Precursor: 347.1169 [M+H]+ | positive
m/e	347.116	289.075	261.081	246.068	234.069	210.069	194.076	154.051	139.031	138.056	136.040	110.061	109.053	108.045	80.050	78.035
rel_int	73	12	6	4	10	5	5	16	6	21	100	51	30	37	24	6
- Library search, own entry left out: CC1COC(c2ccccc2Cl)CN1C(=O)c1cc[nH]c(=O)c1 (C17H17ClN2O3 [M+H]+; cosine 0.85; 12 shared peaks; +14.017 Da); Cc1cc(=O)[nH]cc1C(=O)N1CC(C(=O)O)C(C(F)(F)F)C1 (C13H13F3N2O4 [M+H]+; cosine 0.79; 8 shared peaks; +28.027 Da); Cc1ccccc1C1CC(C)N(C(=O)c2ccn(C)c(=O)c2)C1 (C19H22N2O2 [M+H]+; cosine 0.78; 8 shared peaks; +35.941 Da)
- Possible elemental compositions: C18H19ClN2O3 (+3.5 ppm), C11H13F3N8O2 (-5.0 ppm), C18H22Cl2F2 (+8.6 ppm); 91 CHNOPSFCl formulas within 10 ppm
- Molecular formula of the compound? C18H19ClN2O3
- Any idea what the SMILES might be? CC1COC(c2cccc(Cl)c2)CN1C(=O)c1ccn(C)c(=O)c1
- Which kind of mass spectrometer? Bruker timsTOF Pro 2
- CE: 40 eV
- Collision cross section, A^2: 173.3
